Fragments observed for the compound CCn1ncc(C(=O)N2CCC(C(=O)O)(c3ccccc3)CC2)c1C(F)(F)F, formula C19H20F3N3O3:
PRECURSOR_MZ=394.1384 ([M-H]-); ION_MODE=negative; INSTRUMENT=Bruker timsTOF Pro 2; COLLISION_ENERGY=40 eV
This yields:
strong (>30%): 163.0486 [C6H6F3N2-] 235.0873 237.1032 255.1496 322.1177 [C16H15F3N3O-]
medium (5-30%): 120.0325 [C6H4N2O-] 210.0925 227.1183 290.1286 [C18H16N3O-]
weak (<5%): 262.0991 [C16H12N3O-] 262.1244 282.1045
